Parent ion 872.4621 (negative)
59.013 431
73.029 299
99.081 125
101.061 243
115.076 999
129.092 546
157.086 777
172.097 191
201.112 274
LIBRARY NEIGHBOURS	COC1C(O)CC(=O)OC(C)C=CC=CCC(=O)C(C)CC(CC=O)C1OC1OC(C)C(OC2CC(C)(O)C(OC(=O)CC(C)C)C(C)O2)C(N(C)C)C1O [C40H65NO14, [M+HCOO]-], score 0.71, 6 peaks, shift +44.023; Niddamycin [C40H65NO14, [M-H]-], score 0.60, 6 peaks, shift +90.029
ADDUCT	[M+HCOO]-
FORMULA	C42H69NO15
FRAGMENTS	201.112 C10H17O4-; 172.097 C8H14NO3-; 157.086 C8H13O3-; 129.092 C7H13O2-; 115.076 C6H11O2-; 101.061 C5H9O2-; 73.029 C3H5O2-; 59.013 C2H3O2-
SMILES	COC1C(OC(C)=O)CC(=O)OC(C)CC=CC=CC(O)C(C)CC(CC=O)C1OC1OC(C)C(OC2CC(C)(O)C(OC(=O)CC(C)C)C(C)O2)C(N(C)C)C1O
NAME	josamycin
INSTRUMENT	Orbitrap ID-X, MSn scans merged into one pseudo-MS2
COLLISION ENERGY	merged NCE 15/20/40/60
